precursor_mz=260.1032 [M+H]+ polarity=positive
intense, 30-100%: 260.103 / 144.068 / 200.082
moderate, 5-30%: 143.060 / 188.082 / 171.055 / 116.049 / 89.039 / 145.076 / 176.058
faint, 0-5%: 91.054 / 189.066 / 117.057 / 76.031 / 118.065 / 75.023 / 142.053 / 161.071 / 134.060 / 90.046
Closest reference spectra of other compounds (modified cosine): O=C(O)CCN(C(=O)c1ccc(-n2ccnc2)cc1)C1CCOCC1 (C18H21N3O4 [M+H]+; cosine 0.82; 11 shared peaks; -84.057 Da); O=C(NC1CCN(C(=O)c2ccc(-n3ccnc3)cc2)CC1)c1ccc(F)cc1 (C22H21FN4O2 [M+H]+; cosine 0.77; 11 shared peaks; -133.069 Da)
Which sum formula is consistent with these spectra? C13H13N3O3
Assign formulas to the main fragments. 200.082 C11H10N3O+, 188.082 C10H10N3O+, 171.055 C10H7N2O+, 145.076 C9H9N2+, 144.068 C9H8N2+, 143.060 C9H7N2+, 116.049 C8H6N+, 89.039 C7H5+
Structure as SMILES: O=C(O)CCNC(=O)c1cccc(-n2ccnc2)c1
MS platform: Orbitrap ID-X, MSn scans merged into one pseudo-MS2
Energy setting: merged NCE 20/40/45/60
